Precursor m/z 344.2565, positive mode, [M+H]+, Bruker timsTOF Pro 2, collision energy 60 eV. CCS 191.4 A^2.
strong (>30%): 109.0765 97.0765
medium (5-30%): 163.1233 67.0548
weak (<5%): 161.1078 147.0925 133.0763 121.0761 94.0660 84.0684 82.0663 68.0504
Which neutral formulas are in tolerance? C18H29N7 (+2.3 ppm), C17H34ClN5 (-3.1 ppm), C17H33N3O4 (+6.2 ppm), C19H34FNO3 (-8.9 ppm); 10 CHNOPSFCl formulas within 10 ppm. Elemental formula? C18H29N7. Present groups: tertiary amine, piperazine, pyrazole. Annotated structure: Cc1nc(CN2CCN(Cc3cn(C)nc3C3CCCC3)CC2)n[nH]1.
